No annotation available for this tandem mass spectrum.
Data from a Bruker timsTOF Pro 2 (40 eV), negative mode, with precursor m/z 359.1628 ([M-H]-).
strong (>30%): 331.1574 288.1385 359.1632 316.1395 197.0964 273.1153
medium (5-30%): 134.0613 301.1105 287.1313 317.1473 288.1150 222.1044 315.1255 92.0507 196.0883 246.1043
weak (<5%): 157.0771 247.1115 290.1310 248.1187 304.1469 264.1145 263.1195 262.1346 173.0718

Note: [M-H]- assumed; M = 359.1628 + 1.0073 = 360.1701 Da.
Within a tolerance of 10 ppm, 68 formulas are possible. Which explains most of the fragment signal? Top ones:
C20H20N6O +0.6 ppm, 89%
C12H24N8O3S +2.4 ppm, 89%
C15H20F4N6 +4.2 ppm, 85%
Rather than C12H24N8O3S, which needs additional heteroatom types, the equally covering C20H20N6O is selected (+0.6 ppm, RDBE 14).
Given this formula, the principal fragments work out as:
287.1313 C18H15N4-, loss of C2H4N2O
273.1153 C17H13N4-, loss of C3H6N2O
196.0883 C12H10N3-, loss of C8H9N3O
134.0613 C8H8NO-, loss of C12H11N5
92.0507 C6H6N-, loss of C14H13N5O
Compound: CC(=O)Nc1ccc(Nc2cc(C)nc3c4c(C)cc(C)nc4nn23)cc1; Formula: C20H20N6O
